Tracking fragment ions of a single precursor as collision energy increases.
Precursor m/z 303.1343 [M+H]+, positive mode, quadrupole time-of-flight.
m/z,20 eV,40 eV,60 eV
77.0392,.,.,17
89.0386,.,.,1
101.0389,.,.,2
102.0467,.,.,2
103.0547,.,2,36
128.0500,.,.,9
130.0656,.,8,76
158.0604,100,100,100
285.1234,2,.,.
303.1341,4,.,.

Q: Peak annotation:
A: 158.0604 C10H8NO+, 130.0656 C9H8N+, 77.0392 C6H5+
Q: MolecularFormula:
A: C16H18N2O4
Q: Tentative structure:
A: OC(=O)CC1COCCN1C(=O)c1cn(C)c2ccccc12
